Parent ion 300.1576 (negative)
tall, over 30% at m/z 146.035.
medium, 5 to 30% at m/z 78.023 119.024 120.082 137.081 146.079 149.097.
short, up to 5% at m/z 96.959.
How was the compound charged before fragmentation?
[M-H]-
Mass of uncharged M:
301.1651
Formula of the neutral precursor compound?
C14H19N7O
Formula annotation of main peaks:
149.097 C10H13O-; 120.082 C8H10N-
RDBE:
9
Write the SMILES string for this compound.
c1(N2CCCC(C(=O)NCC3CC3)C2)ccc2nnnn2n1
Instrument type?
Bruker timsTOF Pro 2
CE:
40 eV
Collision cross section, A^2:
171.6
